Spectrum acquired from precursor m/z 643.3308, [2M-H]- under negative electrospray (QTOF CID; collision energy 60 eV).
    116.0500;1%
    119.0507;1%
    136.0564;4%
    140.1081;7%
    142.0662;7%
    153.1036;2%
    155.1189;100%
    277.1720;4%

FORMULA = C17H23FN2O3
FRAGMENTS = 155.1189 C8H15N2O-; 142.0662 C10H8N-; 140.1081 C8H14NO-
GROUPS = carboxylic acid; amide; primary amine; benzene ring; pyrrolidine; aryl fluoride
SMILES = CCC(CC)(C(=O)O)C(=O)N1CC(N)C(c2ccccc2F)C1
NAME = rac-2-[(3R,4S)-3-amino-4-(2-fluorophenyl)pyrrolidine-1-carbonyl]-2-ethylbutanoic acid
